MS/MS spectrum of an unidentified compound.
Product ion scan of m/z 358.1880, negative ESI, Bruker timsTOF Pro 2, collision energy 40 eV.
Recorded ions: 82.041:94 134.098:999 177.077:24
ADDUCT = [M+HCOO]-
FORMULA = C17H23N5O
SMILES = CCCc1ccc(NC(=O)NC2CCCn3nc(C)nc32)cc1
